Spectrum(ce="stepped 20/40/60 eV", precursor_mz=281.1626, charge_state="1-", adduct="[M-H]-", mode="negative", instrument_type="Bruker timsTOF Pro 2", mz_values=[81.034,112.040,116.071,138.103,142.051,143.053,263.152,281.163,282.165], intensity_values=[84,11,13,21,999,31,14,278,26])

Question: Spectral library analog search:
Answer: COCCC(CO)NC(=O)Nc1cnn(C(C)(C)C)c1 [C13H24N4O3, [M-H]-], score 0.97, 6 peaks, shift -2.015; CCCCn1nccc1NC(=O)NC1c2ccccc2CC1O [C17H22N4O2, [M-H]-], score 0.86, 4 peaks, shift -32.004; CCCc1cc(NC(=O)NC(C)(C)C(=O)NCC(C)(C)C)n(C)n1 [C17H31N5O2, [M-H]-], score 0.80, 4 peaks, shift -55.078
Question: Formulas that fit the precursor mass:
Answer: C13H22N4O3 (+2.4 ppm), C11H24F2N4S (+3.2 ppm), C12H27ClN2O3 (-4.1 ppm), C10H26N4O3S (-9.5 ppm); 11 CHNOPSFCl formulas within 10 ppm
Question: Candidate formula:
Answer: C13H22N4O3
Question: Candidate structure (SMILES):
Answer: c1nn(C(C)(C)C)cc1NC(=O)NC1(CO)CCOC1
